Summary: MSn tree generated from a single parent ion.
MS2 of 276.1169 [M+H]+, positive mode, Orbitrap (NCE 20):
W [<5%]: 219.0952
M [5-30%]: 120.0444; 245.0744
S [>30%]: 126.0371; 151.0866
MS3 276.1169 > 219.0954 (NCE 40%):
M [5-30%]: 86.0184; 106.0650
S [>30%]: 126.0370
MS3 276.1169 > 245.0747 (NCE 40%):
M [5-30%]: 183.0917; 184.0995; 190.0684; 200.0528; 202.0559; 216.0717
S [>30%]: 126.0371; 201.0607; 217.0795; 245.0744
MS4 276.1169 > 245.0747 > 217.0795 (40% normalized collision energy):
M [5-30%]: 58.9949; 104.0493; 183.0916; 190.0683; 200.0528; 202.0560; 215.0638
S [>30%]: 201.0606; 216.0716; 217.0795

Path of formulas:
C14H18N3OS+ -(C2H3NO)-> C12H15N2S+
C14H18N3OS+ -(CH5N)-> C13H13N2OS+ -(CO)-> C12H13N2S+
So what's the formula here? C14H17N3OS. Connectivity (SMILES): Cc1nc(CNc2ccc(C(=O)NC)cc2)sc1C.
